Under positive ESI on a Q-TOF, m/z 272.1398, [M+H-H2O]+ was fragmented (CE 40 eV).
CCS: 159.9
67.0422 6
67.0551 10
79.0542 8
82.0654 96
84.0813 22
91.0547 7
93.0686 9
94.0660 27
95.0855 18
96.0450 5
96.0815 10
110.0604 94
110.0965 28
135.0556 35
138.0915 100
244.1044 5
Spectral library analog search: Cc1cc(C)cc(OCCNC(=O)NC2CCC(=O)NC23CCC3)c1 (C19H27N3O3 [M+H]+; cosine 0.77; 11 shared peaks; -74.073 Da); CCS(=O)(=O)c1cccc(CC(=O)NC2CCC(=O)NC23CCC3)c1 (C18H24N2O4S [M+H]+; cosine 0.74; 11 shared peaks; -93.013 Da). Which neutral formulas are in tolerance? C15H19N3O3 (+1.5 ppm), C9H20N7O2P (+5.1 ppm), C8H16FN9O2 (+6.9 ppm); 19 CHNOPSFCl formulas within 10 ppm. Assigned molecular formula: C15H19N3O3. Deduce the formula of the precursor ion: C15H18N3O2+. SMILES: Cc1ccc(C(=O)NC2CCC(=O)NC23CCC3)c(=O)[nH]1.
